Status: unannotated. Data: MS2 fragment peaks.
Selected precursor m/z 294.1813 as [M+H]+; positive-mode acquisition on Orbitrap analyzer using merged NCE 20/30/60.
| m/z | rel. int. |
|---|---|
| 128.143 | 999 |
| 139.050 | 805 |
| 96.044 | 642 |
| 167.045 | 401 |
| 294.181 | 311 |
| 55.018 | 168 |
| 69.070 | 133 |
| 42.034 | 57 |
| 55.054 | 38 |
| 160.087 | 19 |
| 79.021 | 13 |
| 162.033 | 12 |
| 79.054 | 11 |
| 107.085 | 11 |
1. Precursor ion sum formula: C15H24N3O3+
2. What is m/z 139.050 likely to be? C6H7N2O2+
3. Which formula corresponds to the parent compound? C15H23N3O3
4. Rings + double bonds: 6
5. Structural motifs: amide, pyrimidine
6. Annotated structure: Cc1[nH]c(=O)[nH]c(=O)c1CC(=O)N1CC(C)CCCC1C
